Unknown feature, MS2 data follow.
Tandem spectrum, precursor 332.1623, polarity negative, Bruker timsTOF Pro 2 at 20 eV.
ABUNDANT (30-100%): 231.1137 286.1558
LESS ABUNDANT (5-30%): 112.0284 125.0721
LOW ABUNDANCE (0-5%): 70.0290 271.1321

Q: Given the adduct [M+HCOO]-, what is the neutral mass? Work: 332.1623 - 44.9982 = 287.1641 Da.
Taking C16H21N3O2 from the 14 candidates at 10 ppm (+2.5 ppm error, RDBE 8).
Proposed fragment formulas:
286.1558 C16H20N3O2-, loss of formic acid from the adduct (CH2O2)
125.0721 C6H9N2O-, loss of C11H13NO3
Hit: 3-(3-ethyl-5-methyl-1,2-oxazol-4-yl)-1-(2-phenylpropan-2-yl)urea, C16H21N3O2, CCc1noc(C)c1NC(=O)NC(C)(C)c1ccccc1
